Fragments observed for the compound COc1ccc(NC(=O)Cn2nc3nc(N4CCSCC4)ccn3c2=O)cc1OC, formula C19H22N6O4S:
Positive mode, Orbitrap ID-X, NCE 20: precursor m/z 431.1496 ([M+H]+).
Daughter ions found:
<peaks>
192.066 29.8 "C10H10NO3+"
197.086 40.3
223.065 14.1
235.070 3.0
238.076 5.0 "C9H12N5OS+"
240.092 6.1
250.076 89.7 "C10H12N5OS+"
278.071 3.6 "C11H12N5O2S+"
431.150 100.0 "C19H23N6O4S+"
</peaks>
